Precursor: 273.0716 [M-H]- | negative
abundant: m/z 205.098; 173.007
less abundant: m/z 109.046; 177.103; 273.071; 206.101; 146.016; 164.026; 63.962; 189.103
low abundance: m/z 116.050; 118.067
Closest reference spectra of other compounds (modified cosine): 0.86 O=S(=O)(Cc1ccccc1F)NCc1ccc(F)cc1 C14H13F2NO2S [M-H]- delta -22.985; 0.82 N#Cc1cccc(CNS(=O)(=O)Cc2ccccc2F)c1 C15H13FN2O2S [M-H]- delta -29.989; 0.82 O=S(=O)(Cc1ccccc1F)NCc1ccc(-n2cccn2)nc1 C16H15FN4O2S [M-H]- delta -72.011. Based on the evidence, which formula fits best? C11H15FN2O3S. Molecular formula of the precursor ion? C11H14FN2O3S-. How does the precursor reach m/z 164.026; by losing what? C7H6F. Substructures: amide, sulfonamide, benzene ring, aryl fluoride. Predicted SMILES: C(c1ccccc1F)S(=O)(=O)NCC(=O)NCC. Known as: N-ethyl-2-[(2-fluorophenyl)methanesulfonamido]acetamide. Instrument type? Bruker timsTOF Pro 2. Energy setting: 20 eV. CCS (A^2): 160.6.
